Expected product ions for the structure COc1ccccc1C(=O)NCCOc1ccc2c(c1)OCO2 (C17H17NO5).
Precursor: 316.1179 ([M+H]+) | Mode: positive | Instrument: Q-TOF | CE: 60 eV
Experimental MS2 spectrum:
Weak (below 5%): 106.066 [C7H8N+]; 121.029 [C7H5O2+]; 133.053 [C8H7NO+]; 178.087 [C10H12NO2+]. Medium (5-30%): 79.055 [C6H7+]; 91.042 [C6H5N+]; 105.034 [C7H5O+]; 119.037 [C7H5NO+]; 120.021 [C7H4O2+]; 134.061 [C8H8NO+]; 163.063 [C9H9NO2+]. Strong (above 30% of base peak): 77.039 [C6H5+]; 92.026 [C6H4O+]; 107.050 [C7H7O+]; 135.044 [C8H7O2+].
